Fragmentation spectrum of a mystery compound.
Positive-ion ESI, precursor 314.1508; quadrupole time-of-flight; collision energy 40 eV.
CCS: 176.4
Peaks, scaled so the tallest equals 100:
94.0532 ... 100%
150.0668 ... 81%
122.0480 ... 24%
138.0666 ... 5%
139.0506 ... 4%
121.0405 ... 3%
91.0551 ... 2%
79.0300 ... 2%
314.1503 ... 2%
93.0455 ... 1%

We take [M+H]+, so the intact neutral weighs 314.1508 - 1.0073 = 313.1435 Da.
Taking C17H19N3O3 from the 34 candidates at 10 ppm (+2.8 ppm error, RDBE 10).
Diagnostic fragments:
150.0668 C7H8N3O+, loss of C10H12O2
138.0666 C6H8N3O+, loss of C11H12O2
122.0480 C6H6N2O+, loss of C11H14NO2
94.0532 C5H6N2+, loss of C12H14NO3
Pieces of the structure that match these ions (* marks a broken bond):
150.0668 *CNC(=O)c1cnnc(C)c1
138.0666 *NC(=O)c1cnnc(C)c1
122.0480 *C(=O)c1cnnc(C)c1
94.0532 *c1cnnc(C)c1
The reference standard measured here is 2-{[(6-methylpyridazin-4-yl)formamido]methyl}-2-phenylbutanoic acid, C17H19N3O3, CCC(CNC(=O)c1cnnc(C)c1)(C(=O)O)c1ccccc1.
A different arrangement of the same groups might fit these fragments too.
